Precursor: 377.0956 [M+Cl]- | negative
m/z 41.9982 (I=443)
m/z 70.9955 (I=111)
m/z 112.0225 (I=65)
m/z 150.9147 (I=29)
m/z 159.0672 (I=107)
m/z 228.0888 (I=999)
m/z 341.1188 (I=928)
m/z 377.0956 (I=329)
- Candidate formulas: C16H18N6OS (-0.2 ppm), C10H21Cl2FN8 (+3.4 ppm), C10H20ClF5N4O (+4.7 ppm), C17H19N4O2P (+4.8 ppm), C17H20F2O5 (-4.9 ppm); 37 CHNOPSFCl formulas within 5 ppm
- Formula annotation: C16H18N6OS
- Canonical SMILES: Cc1nc(C)c(C(=O)NCCNc2cc(-n3cccc3)ncn2)s1
- Instrument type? Orbitrap ID-X, MSn scans merged into one pseudo-MS2
- CE: merged NCE 15/20/40/60
